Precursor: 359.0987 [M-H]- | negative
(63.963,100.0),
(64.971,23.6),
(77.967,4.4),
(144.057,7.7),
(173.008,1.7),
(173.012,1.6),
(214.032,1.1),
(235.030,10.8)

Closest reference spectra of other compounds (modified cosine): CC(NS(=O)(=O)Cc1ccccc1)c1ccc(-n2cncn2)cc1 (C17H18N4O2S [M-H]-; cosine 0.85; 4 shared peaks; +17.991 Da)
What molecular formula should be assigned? C17H17FN4O2S
Determine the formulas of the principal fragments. 235.030 C9H7N4O2S-; 64.971 HO2S-; 63.963 O2S-
Suggested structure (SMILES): CC(NS(=O)(=O)Cc1ccc(F)cc1)c1ccc(-n2cncn2)cc1
Instrument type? Bruker timsTOF Pro 2
Collision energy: 40 eV
CCS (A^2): 183.1
